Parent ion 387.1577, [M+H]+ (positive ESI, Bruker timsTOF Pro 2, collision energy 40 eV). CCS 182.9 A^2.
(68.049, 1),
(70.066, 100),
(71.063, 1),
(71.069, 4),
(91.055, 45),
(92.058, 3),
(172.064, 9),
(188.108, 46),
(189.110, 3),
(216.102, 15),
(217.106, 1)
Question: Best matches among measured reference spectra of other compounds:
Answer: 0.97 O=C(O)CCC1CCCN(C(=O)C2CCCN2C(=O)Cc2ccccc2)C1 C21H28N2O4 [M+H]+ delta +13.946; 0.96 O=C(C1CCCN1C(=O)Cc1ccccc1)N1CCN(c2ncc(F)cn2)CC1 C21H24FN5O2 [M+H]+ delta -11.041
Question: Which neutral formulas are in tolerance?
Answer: C16H28ClFO7 (-0.9 ppm), C20H23ClN4O2 (-1.4 ppm), C14H27FN2O7S (-4.9 ppm), C16H27N4O3PS (-9.6 ppm), C19H17F3N6 (+9.7 ppm); 113 CHNOPSFCl formulas within 10 ppm
Question: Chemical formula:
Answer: C20H23ClN4O2
Question: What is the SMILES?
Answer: O=C(C1CCCN1C(=O)Cc1ccccc1)N1CCC(n2cc(Cl)cn2)C1
